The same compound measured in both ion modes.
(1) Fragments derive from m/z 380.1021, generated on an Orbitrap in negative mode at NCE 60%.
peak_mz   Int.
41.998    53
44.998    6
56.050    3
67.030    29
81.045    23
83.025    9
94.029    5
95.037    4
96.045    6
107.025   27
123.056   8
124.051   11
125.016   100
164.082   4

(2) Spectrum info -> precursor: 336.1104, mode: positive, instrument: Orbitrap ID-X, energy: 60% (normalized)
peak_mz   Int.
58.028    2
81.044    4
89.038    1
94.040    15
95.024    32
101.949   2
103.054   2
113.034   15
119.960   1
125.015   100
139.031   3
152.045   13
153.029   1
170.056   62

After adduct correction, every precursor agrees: 335.1039 from 380.1021 as [M+HCOO]-, 335.1031 from 336.1104 as [M+H]+.
Give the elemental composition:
C16H18ClN3O3
Annotated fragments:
from the [M+H]+ precursor, 170.056 C6H8N3O3+; 125.015 C7H6Cl+; 113.034 C4H5N2O2+; 95.024 C4H3N2O+; 94.040 C4H4N3+
SMILES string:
CC(C)(Cc1ccccc1Cl)NC(=O)Cn1ccc(C(=O)O)n1
